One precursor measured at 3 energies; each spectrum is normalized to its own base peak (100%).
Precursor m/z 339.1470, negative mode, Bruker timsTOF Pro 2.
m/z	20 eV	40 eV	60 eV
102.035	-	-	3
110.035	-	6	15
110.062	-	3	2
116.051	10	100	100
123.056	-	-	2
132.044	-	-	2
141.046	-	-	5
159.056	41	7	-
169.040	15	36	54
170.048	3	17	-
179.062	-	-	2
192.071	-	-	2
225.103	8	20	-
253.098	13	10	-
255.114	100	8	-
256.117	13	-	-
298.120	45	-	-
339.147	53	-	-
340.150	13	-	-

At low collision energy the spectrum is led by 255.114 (C15H15N2O2-); at high energy, 116.051 (C8H6N-) takes over.
{"adduct": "[M-H]-", "formula": "C18H20N4O3", "smiles": "Cc1noc(C(NC(=O)c2ccc(C#N)cc2C)C2CCOCC2)n1"}
